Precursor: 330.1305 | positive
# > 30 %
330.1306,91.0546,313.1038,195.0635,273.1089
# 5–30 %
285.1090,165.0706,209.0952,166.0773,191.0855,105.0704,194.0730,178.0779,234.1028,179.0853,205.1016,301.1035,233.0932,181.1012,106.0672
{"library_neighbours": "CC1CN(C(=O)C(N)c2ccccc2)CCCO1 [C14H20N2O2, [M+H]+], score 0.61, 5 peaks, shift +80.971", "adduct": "[M+H-H2O]+", "neutral_mass": "347.1333", "candidate_formulas": "C19H19F2NO3 (+1.4 ppm), C11H18FN7O5 (-4.5 ppm), C14H28ClF2NS2 (+5.2 ppm); 66 CHNOPSFCl formulas within 10 ppm", "formula": "C19H19F2NO3", "diagnostic_ions": "91.0546 = benzyl/tropylium", "smiles": "O=C(NCc1cccc(CO)c1)C1Cc2ccccc2OC1C(F)F", "name": "rac-(2R,3R)-2-(difluoromethyl)-N-{[3-(hydroxymethyl)phenyl]methyl}-3,4-dihydro-2H-1-benzopyran-3-carboxamide", "instrument": "Bruker timsTOF Pro 2", "collision_energy": "stepped 20/40/60 eV", "ccs": "164.4"}
